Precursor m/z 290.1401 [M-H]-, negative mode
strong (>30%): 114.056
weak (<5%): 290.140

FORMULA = C16H21NO4
SMILES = CC(C)Oc1ccccc1CC(=O)N1CCCC1C(=O)O
INSTRUMENT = Bruker timsTOF Pro 2
COLLISION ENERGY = 20 eV
CCS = 170.5
